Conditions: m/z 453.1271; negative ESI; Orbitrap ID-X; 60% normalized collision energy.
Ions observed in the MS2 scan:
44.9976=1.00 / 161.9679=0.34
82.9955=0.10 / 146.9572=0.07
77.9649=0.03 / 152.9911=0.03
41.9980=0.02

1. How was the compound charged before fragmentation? [M+HCOO]-
2. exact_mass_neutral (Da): 408.1290
3. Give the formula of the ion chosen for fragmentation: C19H25N4O5S2-
4. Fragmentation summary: 82.9955 C4H3S-; 77.9649 NO2S-
5. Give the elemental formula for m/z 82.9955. C4H3S-
6. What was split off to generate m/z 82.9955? C15H22N4O5S
7. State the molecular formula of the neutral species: C18H24N4O3S2
8. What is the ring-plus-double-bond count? 9
9. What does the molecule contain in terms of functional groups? amide, aniline nitrogen, sulfonamide, pyridine, piperidine, thiophene
10. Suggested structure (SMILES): CN(C)c1ccc(CNC(=O)C2CCN(S(=O)(=O)c3cccs3)CC2)cn1
